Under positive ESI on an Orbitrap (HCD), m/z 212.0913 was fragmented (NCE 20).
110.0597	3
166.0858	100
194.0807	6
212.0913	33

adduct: [M+H]+
formula: C10H13NO4
fragments: 194.0807 C10H12NO3+, 166.0858 C9H12NO2+
neutral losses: H2O (water) to 194.0807; CH2O2 (formic acid (or H2O + CO)) to 166.0858
name: 2-hydroxy-2-methyl-3-(6-methyl-2-oxo-1,2-dihydropyridin-1-yl)propanoic acid
smiles: Cc1cccc(=O)n1CC(C)(O)C(=O)O
